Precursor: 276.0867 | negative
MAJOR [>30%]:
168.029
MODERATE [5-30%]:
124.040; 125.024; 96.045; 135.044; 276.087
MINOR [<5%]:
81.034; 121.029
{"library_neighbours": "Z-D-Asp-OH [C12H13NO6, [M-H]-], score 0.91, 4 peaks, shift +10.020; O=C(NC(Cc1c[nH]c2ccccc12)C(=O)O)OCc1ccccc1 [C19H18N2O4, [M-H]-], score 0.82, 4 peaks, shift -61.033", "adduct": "[M-H]-", "formula": "C14H15NO5", "fragments": "168.029 C7H6NO4-; 125.024 C6H5O3-; 124.040 C6H6NO2-", "rdbe": "8", "smiles": "O=C1CCC(C(=O)O)N(C(=O)OCc2ccccc2)C1", "instrument": "Orbitrap ID-X", "collision_energy": "NCE 20%"}
